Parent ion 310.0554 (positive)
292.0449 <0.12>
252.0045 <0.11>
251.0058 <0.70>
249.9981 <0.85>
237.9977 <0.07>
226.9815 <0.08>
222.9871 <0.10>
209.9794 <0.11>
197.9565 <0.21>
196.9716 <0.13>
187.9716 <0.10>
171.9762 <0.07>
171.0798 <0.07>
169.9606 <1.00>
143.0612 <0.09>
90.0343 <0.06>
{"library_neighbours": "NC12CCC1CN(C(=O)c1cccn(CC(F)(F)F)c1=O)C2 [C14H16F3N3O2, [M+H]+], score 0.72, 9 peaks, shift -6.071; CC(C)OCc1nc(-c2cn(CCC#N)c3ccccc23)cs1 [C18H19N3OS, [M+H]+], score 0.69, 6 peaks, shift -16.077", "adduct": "[M+H]+", "neutral_mass": "309.0477", "formula": "C13H16BrN3O", "fragments": "292.0449 C13H15BrN3+; 252.0045 C11H11BrNO+; 249.9981 C10H9BrN3+; 222.9871 C9H8BrN2+; 209.9794 C8H7BrN2+; 197.9565 C7H5BrNO+; 196.9716 C7H6BrN2+; 169.9606 C6H5BrN+", "rdbe": "7", "smiles": "Cc1ccc(Br)c(C(=O)N2CC3CCC3(N)C2)n1", "instrument": "Bruker timsTOF Pro 2", "collision_energy": "40 eV", "ccs": "158.6"}
